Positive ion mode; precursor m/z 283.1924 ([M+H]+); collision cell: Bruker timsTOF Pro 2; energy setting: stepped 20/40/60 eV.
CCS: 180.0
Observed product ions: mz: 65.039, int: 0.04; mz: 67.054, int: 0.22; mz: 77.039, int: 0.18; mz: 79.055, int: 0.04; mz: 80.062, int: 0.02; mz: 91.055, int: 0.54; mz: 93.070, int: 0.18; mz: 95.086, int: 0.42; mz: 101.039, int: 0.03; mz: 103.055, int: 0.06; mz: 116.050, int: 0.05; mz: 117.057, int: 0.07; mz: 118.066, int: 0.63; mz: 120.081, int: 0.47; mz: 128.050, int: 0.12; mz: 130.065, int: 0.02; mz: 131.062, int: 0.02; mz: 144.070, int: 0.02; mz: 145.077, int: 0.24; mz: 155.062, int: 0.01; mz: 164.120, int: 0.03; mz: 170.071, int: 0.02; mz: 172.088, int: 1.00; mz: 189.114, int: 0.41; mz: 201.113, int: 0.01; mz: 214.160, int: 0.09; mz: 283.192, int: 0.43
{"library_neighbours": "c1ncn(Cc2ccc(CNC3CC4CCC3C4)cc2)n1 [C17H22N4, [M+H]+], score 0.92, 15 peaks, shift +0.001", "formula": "C17H22N4", "fragments": "172.088 C10H10N3+, 118.066 C8H8N+, 91.055 C7H7+", "diagnostic_ions": "91.055 = benzyl/tropylium; 77.039 = phenyl", "rdbe": "9", "smiles": "c1ncn(Cc2ccc(CNC3CC4(CCC4)C3)cc2)n1"}
